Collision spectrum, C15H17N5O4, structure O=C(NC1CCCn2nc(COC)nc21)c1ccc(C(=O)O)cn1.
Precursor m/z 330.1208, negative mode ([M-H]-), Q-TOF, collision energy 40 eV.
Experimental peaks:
> mz=108.033 int=19
> mz=112.052 int=56 C4H6N3O-
> mz=121.041 int=100 C6H5N2O-
> mz=123.056 int=59 C6H7N2O-
> mz=136.051 int=34 C6H6N3O-
> mz=164.083 int=19 C8H10N3O-
> mz=216.115 int=9
> mz=228.089 int=8 C11H10N5O-
> mz=242.081 int=9
> mz=243.089 int=10 C12H11N4O2-
> mz=243.126 int=10
> mz=245.105 int=10
> mz=257.093 int=42
> mz=258.100 int=32 C12H12N5O2-
> mz=286.131 int=36 C14H16N5O2-
Collision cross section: 192.9
